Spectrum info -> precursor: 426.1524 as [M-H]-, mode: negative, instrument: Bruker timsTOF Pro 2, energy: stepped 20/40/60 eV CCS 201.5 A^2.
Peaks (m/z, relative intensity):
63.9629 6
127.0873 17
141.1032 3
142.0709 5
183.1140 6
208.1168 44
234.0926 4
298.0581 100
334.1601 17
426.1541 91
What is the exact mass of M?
427.1599
Formula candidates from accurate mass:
C19H29N3O4S2 (-0.6 ppm), C23H21N7S (+4.1 ppm), C13H27FN7O4PS (+7.0 ppm), C21H25ClF3N3O (-9.7 ppm); 159 CHNOPSFCl formulas within 10 ppm
Molecular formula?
C19H29N3O4S2
Output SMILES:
CC(=O)N1CCN(C(=O)C(C)S(=O)(=O)Cc2csc(C3CCCCC3)n2)CC1
So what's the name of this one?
1-(4-acetylpiperazin-1-yl)-2-[(2-cyclohexyl-1,3-thiazol-4-yl)methanesulfonyl]propan-1-one
